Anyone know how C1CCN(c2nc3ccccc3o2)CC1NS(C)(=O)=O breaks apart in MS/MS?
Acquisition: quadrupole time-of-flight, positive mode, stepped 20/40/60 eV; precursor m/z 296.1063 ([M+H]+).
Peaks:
296.1071:100 = C13H18N3O3S+; 173.0716:38 = C10H9N2O+; 201.1029:23 = C12H13N2O+; 147.0559:22 = C8H7N2O+; 133.0511:9; 134.0502:5 = C4H10N2OS+; 187.0870:5 = C11H11N2O+; 135.0555:5 = C7H7N2O+; 120.0448:4 = C7H6NO+; 146.0587:4 = C9H8NO+; 159.0560:4 = C9H7N2O+; 149.0716:3 = C8H9N2O+; 161.0715:3 = C9H9N2O+; 145.0405:3 = C8H5N2O+; 77.0386:3 = C6H5+; 160.0669:2 = C6H12N2OS+; 93.0338:2; 82.0652:2 = C5H8N+
Ion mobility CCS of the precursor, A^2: 161.0
